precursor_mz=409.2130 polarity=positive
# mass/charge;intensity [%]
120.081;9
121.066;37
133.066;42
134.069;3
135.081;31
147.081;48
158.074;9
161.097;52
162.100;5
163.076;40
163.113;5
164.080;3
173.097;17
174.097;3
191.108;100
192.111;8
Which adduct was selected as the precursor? [M+H]+. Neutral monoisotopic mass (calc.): 408.2049. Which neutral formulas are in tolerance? C15H30FN6O4P (+1.7 ppm), C12H31F3N8S2 (-2.0 ppm), C24H28N2O4 (+2.0 ppm), C13H28N8O7 (-5.8 ppm); 94 CHNOPSFCl formulas within 10 ppm. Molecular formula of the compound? C24H28N2O4. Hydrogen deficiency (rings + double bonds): 12. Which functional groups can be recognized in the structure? amide; lactam; methoxy; benzene ring. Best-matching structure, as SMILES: COc1ccc(C2(C(=O)NC3CCN(c4ccc(C)cc4)C3=O)CCOCC2)cc1. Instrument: Bruker timsTOF Pro 2. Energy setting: 40 eV. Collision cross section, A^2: 206.2.
